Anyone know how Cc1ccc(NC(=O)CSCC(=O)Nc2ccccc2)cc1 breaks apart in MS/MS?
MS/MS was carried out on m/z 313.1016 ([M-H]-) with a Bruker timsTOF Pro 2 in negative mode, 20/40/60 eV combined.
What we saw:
strong (>30%): 92.051 [C6H6N-] 106.067 [C7H8N-] 144.046 164.018 [C8H6NOS-] 178.034 [C9H8NOS-] 279.114
medium (5-30%): 131.038 [C8H5NO-] 136.023 [C7H6NS-] 146.061 [C9H8NO-] 150.038 [C8H8NS-] 160.077 172.040 186.056 313.101 [C17H17N2O2S-]
weak (<5%): 134.060 [C8H8NO-] 158.060
Collision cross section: 177.4
